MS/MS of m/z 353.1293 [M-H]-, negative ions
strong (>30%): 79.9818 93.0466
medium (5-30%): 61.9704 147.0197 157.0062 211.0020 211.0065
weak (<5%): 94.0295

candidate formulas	C15H22N4O4S (+1.1 ppm), C10H17F3N8O3 (-2.8 ppm), C17H24Cl2N4 (-3.5 ppm), C11H18N10O2S (+8.7 ppm); 76 CHNOPSFCl formulas within 10 ppm
formula	C15H22N4O4S
fragments	157.0062 C5H5N2O2S-; 94.0295 C5H4NO-; 93.0466 C5H5N2-; 79.9818 H2NO2S-; 61.9704 NOS-
smiles	NC(=O)CC(NC(=O)c1ccnc(S(N)(=O)=O)c1)C1CCCCC1
name	3-cyclohexyl-3-[(2-sulfamoylpyridin-4-yl)formamido]propanamide
instrument	Bruker timsTOF Pro 2
collision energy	60 eV
ccs	189.2
